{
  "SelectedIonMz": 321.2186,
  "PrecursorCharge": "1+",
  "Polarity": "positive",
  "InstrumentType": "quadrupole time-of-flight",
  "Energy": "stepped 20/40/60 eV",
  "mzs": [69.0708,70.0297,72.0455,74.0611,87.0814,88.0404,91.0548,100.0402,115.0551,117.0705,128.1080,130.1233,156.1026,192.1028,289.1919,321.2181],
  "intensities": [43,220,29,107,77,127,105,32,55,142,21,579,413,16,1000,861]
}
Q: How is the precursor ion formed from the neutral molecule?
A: [M+H]+
Q: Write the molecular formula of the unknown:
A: C18H28N2O3
Q: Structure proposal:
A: C(COC)(Cc1ccccc1)NC(=O)N1CCOC(C(C)C)C1
